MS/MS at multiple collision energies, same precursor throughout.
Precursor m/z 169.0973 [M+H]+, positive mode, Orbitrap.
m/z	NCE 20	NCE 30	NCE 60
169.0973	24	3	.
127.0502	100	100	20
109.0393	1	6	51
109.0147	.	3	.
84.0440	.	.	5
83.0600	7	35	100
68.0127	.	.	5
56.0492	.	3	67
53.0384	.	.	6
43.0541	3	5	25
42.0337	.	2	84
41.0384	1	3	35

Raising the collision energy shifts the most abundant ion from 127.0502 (C5H7N2O2+) to 83.0600 (C4H7N2+).
Fragments: 127.0502 C5H7N2O2+; 109.0393 C5H5N2O+; 83.0600 C4H7N2+; 43.0541 C3H7+; 41.0384 C3H5+
Formula: C8H12N2O2
Smiles: Cc1nn(C(C)C)cc1C(=O)O
